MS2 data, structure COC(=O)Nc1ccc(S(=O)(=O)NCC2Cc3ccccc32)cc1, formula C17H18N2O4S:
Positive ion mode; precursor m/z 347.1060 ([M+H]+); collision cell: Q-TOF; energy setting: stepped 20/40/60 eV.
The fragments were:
77.040 (4); 79.038 (5); 79.041 (3); 91.054 (32); 109.045 (2); 115.055 (39)
117.070 (100); 122.060 (2); 122.062 (3); 132.082 (3); 135.032 (65); 150.054 (22)
166.051 (8); 178.062 (11); 214.017 (63)
